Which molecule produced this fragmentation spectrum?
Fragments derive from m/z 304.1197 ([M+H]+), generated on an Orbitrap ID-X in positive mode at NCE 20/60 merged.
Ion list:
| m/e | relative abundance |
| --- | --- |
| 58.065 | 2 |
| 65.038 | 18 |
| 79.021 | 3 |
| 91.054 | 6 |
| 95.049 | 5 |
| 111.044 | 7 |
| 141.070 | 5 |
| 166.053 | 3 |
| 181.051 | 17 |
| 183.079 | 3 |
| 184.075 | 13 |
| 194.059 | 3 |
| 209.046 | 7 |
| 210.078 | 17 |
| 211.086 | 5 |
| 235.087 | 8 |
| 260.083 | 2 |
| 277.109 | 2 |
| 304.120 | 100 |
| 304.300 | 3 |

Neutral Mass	303.1120
Formula	C17H13N5O
Groups	aniline nitrogen; benzene ring; pyrazole; pyrimidine
Smiles	Nc1ncnc2n[nH]c(-c3ccc(Oc4ccccc4)cc3)c12
